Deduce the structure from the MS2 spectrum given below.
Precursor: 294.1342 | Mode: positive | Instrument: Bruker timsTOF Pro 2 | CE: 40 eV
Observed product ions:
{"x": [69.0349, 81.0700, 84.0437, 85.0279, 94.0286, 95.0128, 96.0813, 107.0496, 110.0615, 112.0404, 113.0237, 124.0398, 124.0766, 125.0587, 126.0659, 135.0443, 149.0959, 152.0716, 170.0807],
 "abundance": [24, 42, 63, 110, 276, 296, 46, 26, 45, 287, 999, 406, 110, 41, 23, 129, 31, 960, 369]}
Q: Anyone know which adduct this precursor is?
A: [M+H]+
Q: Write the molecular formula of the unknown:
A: C15H19NO5
Q: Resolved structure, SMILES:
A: COc1cccc(OC(C)CNC(=O)C2CC2C(=O)O)c1
Q: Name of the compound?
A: 2-{[2-(3-methoxyphenoxy)propyl]carbamoyl}cyclopropane-1-carboxylic acid
